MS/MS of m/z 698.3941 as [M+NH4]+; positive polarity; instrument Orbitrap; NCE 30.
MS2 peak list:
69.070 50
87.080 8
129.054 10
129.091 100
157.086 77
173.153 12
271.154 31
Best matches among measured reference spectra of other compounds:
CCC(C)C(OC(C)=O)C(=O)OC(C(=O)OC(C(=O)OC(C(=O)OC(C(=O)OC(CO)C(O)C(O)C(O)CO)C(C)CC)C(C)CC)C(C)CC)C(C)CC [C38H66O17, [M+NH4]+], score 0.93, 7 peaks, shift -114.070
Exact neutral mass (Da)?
680.3619
Elemental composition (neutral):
C32H56O15
MS2 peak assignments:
157.086 C8H13O3+; 129.091 C7H13O2+; 69.070 C5H9+
Which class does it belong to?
Depsipeptides
Deduced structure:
CCC(C)C(OC(C)=O)C(=O)OC(C(=O)OC(C(=O)OC(C(=O)OCC(O)C(O)C(O)C(O)CO)C(C)CC)C(C)CC)C(C)CC
